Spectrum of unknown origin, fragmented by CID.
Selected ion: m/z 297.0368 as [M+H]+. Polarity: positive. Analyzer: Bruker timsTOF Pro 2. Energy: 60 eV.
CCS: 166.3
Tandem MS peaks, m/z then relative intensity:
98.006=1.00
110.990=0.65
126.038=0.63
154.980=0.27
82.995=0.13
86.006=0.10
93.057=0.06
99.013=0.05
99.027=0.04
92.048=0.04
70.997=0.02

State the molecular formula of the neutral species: C12H12N2O3S2. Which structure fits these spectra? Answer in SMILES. CCC(NC(=O)c1ccc(C(=O)O)s1)c1nccs1.
